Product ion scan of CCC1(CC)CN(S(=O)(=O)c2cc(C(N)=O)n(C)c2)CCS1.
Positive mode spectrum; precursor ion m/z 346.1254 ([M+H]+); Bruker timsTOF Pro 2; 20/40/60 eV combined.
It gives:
187.018 : 100
139.051 : 80
204.044 : 44
112.113 : 38
264.047 : 30
159.107 : 20
158.100 : 17
83.086 : 16
78.034 : 15
346.126 : 12
143.089 : 10
125.071 : 9
CCS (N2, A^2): 178.4
